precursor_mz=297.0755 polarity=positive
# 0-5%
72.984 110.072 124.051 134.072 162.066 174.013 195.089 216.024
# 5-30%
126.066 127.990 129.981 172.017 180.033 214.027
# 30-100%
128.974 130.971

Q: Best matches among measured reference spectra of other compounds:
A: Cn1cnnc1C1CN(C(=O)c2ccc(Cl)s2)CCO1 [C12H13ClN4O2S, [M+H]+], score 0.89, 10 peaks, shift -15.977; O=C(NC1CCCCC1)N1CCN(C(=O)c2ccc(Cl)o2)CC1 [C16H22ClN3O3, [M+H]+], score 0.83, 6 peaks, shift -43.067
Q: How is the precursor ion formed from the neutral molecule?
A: [M+H]+
Q: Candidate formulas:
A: C12H13ClN4O3 (+2.0 ppm), C11H18Cl2N2O3 (-4.1 ppm), C14H13FO6 (-4.7 ppm), C15H9FN4O2 (-9.2 ppm); 57 CHNOPSFCl formulas within 10 ppm
Q: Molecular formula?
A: C12H13ClN4O3
Q: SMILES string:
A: Cc1n[nH]c(C2CN(C(=O)c3ccc(Cl)o3)CCO2)n1
Q: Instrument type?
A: Bruker timsTOF Pro 2
Q: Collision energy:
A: 40 eV
Q: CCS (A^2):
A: 163.1
